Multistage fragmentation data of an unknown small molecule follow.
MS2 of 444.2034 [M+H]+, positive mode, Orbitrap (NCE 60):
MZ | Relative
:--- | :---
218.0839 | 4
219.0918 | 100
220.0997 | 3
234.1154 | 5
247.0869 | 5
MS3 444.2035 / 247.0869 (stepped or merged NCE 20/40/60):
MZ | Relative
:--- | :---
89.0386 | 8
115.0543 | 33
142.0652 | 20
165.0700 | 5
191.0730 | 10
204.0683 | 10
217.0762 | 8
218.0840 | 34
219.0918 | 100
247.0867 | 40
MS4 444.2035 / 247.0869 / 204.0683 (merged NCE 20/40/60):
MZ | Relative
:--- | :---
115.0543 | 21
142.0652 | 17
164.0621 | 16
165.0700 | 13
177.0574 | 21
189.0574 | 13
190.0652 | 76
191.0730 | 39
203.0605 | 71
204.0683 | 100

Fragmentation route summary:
C25H26N5O3+, minus C9H15N3O2 gives C16H11N2O+, minus C2H3O gives C14H8N2+
1. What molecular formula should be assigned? C25H25N5O3
2. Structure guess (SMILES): N1C(=O)NC(=O)C1(C)CC1CCCN1C(=O)c1cc(-c2cccnc2)nc2ccc(C)cc12
